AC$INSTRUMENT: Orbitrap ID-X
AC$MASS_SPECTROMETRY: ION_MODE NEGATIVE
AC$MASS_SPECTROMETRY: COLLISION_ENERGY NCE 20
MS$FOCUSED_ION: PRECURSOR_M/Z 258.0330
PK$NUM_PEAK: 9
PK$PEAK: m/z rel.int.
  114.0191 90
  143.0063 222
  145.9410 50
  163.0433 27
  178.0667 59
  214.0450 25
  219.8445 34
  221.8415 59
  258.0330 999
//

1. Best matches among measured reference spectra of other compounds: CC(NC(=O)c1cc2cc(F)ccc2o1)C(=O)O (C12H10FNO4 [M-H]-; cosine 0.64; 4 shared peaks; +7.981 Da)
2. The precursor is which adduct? [M-H]-
3. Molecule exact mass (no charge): 259.0411
4. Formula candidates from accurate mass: C5H12ClFN5O2P (+0.6 ppm), C14H10ClNO2 (+1.0 ppm), C10H11FNO4P (-2.7 ppm), C11H11ClFNO3 (-3.4 ppm), C6H14ClN3O4S (+3.6 ppm); 15 CHNOPSFCl formulas within 5 ppm
5. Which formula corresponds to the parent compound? C11H11ClFNO3
6. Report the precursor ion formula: C11H10ClFNO3-
7. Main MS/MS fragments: 178.0667 C10H9FNO-, 143.0063 C7H5ClF-, 114.0191 C4H4NO3-
8. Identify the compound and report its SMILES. OC(=O)C(C)NC(=O)c1cc(C)c(F)cc1Cl
